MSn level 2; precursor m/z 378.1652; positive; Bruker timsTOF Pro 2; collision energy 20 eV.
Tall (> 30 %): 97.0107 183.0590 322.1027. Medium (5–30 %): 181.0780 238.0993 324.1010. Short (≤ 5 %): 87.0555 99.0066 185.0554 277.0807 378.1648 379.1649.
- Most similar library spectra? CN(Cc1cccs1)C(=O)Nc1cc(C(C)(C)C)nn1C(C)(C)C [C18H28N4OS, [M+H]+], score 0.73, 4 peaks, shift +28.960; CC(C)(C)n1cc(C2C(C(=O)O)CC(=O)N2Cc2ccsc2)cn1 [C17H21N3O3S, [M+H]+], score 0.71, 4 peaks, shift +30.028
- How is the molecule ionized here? [M+H]+
- Mass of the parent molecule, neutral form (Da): 377.1573
- Composition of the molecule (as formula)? C19H24FN3O2S
- Composition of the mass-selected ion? C19H25FN3O2S+
- MS2 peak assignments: 322.1027 C15H17FN3O2S+, 238.0993 C11H13FN3O2+, 183.0590 C8H11N2OS+, 181.0780 C9H10FN2O+, 97.0107 C5H5S+
- Which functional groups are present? amide; tertiary amine; benzene ring; thiophene; aryl fluoride
- What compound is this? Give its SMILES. CC(C)(C)N(CC(=O)NCc1cccs1)CC(=O)Nc1ccc(F)cc1
